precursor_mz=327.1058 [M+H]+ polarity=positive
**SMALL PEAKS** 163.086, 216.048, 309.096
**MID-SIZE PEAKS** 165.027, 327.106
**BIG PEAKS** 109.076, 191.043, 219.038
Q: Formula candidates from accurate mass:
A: C12H18N6OS2 (+0.5 ppm), C14H13F3N4O2 (-1.6 ppm), C9H16F2N6O3S (+3.9 ppm), C9H16F6N4S (-4.5 ppm), C10H23N4O2PS2 (-4.5 ppm); 33 CHNOPSFCl formulas within 5 ppm
Q: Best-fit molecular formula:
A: C14H13F3N4O2
Q: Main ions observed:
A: 309.096 C14H12F3N4O+, 219.038 C8H6F3N2O2+, 191.043 C7H6F3N2O+, 165.027 C5H4F3N2O+, 109.076 C6H9N2+
Q: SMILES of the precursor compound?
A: Cc1ccc(NC(=O)C(C)n2nc(C(F)(F)F)ccc2=O)nc1
Q: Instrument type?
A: Orbitrap ID-X
Q: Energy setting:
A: NCE 30
